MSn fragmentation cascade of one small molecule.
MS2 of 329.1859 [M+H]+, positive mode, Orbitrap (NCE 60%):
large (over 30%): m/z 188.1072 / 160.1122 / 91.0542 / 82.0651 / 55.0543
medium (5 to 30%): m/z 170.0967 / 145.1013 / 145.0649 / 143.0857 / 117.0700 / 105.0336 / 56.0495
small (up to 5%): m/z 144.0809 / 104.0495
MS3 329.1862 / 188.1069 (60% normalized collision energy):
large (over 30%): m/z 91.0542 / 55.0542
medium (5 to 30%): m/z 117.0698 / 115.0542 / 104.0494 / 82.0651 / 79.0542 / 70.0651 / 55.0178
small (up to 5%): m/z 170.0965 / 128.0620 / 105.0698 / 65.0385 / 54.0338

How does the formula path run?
C19H25N2O3+, minus C7H11NO2 gives C12H14NO+
What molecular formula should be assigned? C19H24N2O3. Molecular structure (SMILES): c1ccc(C(C(=O)NCC2C3COCC23)N2CCCCC2=O)cc1.
